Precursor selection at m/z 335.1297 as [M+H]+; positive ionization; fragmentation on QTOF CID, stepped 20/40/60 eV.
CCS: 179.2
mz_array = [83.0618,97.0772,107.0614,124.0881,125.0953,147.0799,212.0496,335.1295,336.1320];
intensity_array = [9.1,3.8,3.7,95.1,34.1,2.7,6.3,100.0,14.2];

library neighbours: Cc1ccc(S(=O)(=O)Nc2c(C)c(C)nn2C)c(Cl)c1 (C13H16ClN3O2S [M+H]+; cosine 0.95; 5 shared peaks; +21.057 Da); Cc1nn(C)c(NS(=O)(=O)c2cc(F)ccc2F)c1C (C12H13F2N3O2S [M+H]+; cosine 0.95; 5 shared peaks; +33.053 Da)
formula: C14H18N6O2S
fragments: 212.0496 C8H10N3O2S+; 124.0881 C6H10N3+; 107.0614 C6H7N2+; 97.0772 C5H9N2+
smiles: c1c(S(=O)(=O)Nc2c(C)c(C)nn2C)cnc2c1c(C)nn2C
